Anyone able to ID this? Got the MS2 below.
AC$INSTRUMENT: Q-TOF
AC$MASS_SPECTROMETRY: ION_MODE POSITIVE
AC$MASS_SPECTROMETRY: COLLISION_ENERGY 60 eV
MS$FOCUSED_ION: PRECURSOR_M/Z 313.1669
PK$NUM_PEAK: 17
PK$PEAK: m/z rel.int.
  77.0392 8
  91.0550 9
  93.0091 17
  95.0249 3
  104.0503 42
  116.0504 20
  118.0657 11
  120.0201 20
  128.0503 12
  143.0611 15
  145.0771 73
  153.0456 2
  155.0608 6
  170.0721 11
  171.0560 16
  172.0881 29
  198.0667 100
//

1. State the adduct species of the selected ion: [M+H]+
2. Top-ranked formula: C17H20N4O2
3. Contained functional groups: urea, benzene ring, pyrimidine
4. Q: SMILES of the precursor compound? O=C(Nc1cnc(-c2ccccc2)nc1)NC1CCCOCC1
